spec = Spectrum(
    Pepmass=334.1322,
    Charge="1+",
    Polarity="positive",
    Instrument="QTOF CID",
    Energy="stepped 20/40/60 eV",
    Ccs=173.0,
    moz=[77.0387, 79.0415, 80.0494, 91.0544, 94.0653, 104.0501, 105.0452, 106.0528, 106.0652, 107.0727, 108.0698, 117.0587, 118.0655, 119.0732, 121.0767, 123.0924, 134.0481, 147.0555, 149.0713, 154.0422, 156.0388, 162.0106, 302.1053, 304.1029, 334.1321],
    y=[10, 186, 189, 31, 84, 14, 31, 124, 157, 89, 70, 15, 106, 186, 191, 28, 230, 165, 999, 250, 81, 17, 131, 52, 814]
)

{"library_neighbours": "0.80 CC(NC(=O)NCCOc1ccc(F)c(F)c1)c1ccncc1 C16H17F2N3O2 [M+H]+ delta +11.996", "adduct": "[M+H]+", "formula": "C17H20ClN3O2", "rdbe": "9", "smiles": "n1ccc(C(C)NC(=O)NCC(OC)c2ccc(Cl)cc2)cc1"}
